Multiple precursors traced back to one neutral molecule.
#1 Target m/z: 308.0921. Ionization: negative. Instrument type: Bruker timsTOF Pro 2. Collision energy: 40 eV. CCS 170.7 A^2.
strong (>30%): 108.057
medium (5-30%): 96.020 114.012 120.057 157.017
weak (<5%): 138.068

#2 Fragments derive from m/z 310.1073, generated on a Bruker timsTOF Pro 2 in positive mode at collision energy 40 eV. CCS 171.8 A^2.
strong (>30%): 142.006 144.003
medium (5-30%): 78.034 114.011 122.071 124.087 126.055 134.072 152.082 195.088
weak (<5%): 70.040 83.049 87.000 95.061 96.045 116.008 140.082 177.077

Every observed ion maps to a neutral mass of 309.0994 from 308.0921 as [M-H]-, 309.1000 from 310.1073 as [M+H]+.
Formula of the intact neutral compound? C13H16ClN5O2
Note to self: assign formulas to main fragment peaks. from the [M+H]+ precursor, 195.088 C8H11N4O2+; 152.082 C7H10N3O+; 142.006 C6H5ClNO+; 122.071 C6H8N3+; 114.011 C5H5ClN+
SMILES: Cn1cc(Cl)cc1C(=O)NCC1CCOC1c1ncn[nH]1
